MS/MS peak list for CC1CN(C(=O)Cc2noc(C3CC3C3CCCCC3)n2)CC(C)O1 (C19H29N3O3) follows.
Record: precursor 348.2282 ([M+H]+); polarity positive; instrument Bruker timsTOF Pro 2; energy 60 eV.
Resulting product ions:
strong (>30%): 79.0551 91.0545 98.0967
medium (5-30%): 70.0661 77.0399 81.0707 84.0447 93.0709 105.0701 109.0400 114.0917 116.1074
CCS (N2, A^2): 196.9
